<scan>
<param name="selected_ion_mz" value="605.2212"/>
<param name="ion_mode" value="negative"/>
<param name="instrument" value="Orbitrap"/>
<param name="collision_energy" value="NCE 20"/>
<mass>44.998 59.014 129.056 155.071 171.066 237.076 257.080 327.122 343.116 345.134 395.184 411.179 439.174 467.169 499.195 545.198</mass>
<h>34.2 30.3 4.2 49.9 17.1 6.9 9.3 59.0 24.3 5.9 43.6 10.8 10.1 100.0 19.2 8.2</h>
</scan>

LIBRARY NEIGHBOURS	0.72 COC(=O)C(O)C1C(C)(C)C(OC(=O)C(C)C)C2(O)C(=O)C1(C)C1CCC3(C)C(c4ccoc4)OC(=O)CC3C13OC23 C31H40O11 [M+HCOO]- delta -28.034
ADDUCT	[M+HCOO]-
FORMULA	C29H36O11
CLASS	Triterpenoids
GROUPS	ester; lactone; ketone; alcohol; methoxy; furan; epoxide
SMILES	COC(=O)C(O)C1C(C)(C)C(OC(C)=O)C2(O)C(=O)C1(C)C1CCC3(C)C(c4ccoc4)OC(=O)CC3C13OC23
